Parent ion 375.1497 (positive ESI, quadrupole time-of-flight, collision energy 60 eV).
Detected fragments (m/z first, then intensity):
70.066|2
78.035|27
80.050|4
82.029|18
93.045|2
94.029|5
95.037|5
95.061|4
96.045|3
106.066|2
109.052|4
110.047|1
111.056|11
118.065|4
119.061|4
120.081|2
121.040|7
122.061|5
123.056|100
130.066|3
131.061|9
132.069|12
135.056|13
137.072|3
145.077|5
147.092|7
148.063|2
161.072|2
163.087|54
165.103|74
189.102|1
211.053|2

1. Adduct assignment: [M+H]+
2. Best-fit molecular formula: C18H22N4O3S
3. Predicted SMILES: O=S(=O)(c1ccccn1)N1CCC(Oc2cccnc2N2CCCC2)C1
4. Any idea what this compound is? 3-{[1-(pyridine-2-sulfonyl)pyrrolidin-3-yl]oxy}-2-(pyrrolidin-1-yl)pyridine
